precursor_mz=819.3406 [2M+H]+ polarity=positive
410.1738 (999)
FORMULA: C20H20FN7O2
FRAGMENTS: 410.1738 C20H21FN7O2+
RDBE: 14
INSTRUMENT: Bruker timsTOF Pro 2
COLLISION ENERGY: 20 eV
CCS: 269.9
